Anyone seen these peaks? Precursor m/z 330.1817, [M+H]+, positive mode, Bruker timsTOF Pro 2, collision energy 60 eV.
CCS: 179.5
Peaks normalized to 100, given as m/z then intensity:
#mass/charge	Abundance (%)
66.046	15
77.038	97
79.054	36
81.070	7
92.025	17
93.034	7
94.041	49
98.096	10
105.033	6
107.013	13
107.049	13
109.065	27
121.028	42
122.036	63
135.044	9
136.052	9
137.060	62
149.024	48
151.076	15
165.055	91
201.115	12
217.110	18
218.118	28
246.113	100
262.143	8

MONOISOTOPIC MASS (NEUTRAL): 329.1739. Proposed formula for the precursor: C18H24N3O3+. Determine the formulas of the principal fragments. 246.113 C14H16NO3+; 165.055 C9H9O3+; 77.038 C6H5+. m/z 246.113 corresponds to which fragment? C14H16NO3+. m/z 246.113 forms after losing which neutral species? C4H8N2. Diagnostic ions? 77.038 = phenyl. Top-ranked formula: C18H23N3O3. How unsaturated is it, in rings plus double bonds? 9. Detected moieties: amide, methoxy, benzene ring, piperidine, pyrazole. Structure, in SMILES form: COc1ccc(C(=O)N2CCCCC2Cn2cccn2)cc1OC.
